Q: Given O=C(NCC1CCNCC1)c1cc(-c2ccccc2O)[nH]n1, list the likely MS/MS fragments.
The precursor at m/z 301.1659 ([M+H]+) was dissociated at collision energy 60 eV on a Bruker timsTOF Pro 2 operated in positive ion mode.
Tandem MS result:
# high (30-100%)
98.097 104.050 131.052 132.045 187.051
# mid (5-30%)
77.039 103.055 159.056
# low (0-5%)
79.055 114.034 119.038 141.045
